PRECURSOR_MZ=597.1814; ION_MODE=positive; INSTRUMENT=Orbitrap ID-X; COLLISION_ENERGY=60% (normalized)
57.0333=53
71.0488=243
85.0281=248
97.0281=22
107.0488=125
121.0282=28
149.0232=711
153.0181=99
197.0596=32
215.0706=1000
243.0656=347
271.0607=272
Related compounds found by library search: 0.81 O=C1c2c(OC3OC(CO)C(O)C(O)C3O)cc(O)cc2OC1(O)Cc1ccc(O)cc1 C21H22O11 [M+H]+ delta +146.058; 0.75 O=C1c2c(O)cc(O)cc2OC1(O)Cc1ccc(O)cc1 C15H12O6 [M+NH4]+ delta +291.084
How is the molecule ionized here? [M+H]+
Composition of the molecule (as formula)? C27H32O15
Identify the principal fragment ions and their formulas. 271.0607 C15H11O5+; 243.0656 C14H11O4+; 215.0706 C13H11O3+; 153.0181 C7H5O4+; 149.0232 C8H5O3+; 107.0488 C7H7O+; 85.0281 C4H5O2+; 71.0488 C4H7O+
RDBE: 12
What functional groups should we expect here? ketone; phenol; alcohol; glycoside; benzene ring
Annotation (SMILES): O1c2cc(O)cc(OC3OC(COC4OC(C)C(O)C(O)C4O)C(O)C(O)C3O)c2C(=O)C1(O)Cc1ccc(O)cc1
